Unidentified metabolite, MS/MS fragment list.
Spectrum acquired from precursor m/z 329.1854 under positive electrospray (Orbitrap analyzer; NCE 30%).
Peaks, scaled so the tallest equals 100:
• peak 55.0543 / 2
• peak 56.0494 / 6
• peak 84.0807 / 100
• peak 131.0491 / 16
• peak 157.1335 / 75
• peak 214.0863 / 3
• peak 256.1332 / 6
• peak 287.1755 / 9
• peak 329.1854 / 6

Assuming [M+H]+, subtracting the adduct gives 329.1854 - 1.0073 = 328.1781 Da for the neutral.
5 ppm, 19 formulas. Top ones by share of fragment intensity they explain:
C9H22F2N8O3 -0.5 ppm, 93%
C13H25N6O2P +1.4 ppm, 99%
C19H24N2O3 -1.7 ppm, 100%
C12H21FN8O2 +3.0 ppm, 100%
C12H24N8OS -3.8 ppm, 96%
Equal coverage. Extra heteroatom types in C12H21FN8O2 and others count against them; C19H24N2O3 stands (-1.7 ppm, RDBE 9).
Reading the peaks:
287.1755 C17H23N2O2+, loss of ketene (C2H2O)
256.1332 C16H18NO2+, loss of C3H7NO
157.1335 C8H17N2O+, loss of C11H8O2
131.0491 C9H7O+, loss of C10H18N2O2
84.0807 C5H10N+, loss of C14H15NO3; tetrahydropyridinium (piperidine type)
56.0494 C3H6N+, loss of C16H19NO3
Fragment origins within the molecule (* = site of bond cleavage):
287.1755 *N(C)C1CCN(C(=O)CCc2cc3ccccc3o2)CC1
256.1332 *C1CCN(C(=O)CCc2cc3ccccc3o2)CC1
157.1335 *N1CCC(N(C)C(C)=O)CC1
131.0491 *Cc1cc2ccccc2o1
It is N-{1-[3-(1-benzofuran-2-yl)propanoyl]piperidin-4-yl}-N-methylacetamide, C19H24N2O3; SMILES string CC(=O)N(C)C1CCN(C(=O)CCc2cc3ccccc3o2)CC1.
